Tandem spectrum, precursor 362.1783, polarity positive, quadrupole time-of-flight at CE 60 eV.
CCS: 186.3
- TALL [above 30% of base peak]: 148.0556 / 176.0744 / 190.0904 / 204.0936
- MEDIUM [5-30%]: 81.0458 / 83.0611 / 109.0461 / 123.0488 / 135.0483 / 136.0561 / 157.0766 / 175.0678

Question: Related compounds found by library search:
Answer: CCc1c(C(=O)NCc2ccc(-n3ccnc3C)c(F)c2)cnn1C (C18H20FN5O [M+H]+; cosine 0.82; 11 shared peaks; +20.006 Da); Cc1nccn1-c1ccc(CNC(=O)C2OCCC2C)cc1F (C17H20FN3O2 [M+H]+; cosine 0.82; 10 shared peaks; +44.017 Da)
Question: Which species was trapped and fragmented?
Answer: [M+H]+
Question: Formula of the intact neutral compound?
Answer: C21H20FN5
Question: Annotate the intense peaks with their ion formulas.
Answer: 204.0936 C11H11FN3+; 190.0904 C11H11FN2+; 176.0744 C10H9FN2+
Question: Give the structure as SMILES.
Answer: Cc1nccn1-c1ccc(CNCc2c[nH]nc2-c2ccccc2)cc1F
